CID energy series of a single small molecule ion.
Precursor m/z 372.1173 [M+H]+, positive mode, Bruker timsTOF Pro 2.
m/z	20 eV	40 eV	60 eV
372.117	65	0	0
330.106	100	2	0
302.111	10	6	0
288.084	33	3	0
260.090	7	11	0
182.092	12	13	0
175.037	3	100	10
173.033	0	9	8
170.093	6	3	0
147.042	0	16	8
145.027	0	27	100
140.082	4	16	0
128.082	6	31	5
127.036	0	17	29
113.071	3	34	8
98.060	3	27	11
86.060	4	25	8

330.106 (C14H15F3N3O3+) rules the low-energy spectrum, and 145.027 (C7H4F3+) rules the high-energy one.
fragments: 330.106 C14H15F3N3O3+, 288.084 C13H13F3NO3+, 260.090 C12H13F3NO2+, 182.092 C8H12N3O2+, 175.037 C8H6F3O+, 147.042 C7H6F3+, 145.027 C7H4F3+, 140.082 C6H10N3O+
formula: C16H16F3N3O4
smiles: Cc1nc(C2CN(C(=O)COc3cccc(C(F)(F)F)c3)CCO2)no1
